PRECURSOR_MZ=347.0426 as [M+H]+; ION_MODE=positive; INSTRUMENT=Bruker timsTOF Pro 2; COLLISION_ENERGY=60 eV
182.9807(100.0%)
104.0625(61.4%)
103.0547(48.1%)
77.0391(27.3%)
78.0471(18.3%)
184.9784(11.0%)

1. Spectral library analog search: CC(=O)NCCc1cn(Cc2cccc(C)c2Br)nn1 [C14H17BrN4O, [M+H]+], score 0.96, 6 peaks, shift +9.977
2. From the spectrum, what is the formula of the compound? C13H19BrN2O2S
3. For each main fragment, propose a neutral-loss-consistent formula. 182.9807 C8H8Br+, 104.0625 C8H8+, 103.0547 C8H7+, 78.0471 C6H6+, 77.0391 C6H5+
4. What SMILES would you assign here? C1(S(N)(=O)=O)CCN(Cc2cccc(C)c2Br)CC1
